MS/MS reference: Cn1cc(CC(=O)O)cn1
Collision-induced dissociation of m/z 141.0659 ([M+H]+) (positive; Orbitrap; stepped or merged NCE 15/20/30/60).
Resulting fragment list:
42.0337 12
54.0336 16
55.0414 8
66.0335 3
68.0492 13
86.0036 5
95.0602 77
141.0657 100
